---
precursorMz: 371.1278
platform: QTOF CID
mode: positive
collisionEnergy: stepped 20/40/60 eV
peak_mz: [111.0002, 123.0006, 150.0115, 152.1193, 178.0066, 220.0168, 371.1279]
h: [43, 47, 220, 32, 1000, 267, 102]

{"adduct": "[M+H]+", "formula": "C19H19ClN4O2", "name": "3-(2-chlorophenyl)-N-(5-cyclopentyl-1H-pyrazol-3-yl)-5-methyl-1,2-oxazole-4-carboxamide", "smiles": "Cc1onc(-c2ccccc2Cl)c1C(=O)Nc1cc(C2CCCC2)[nH]n1"}
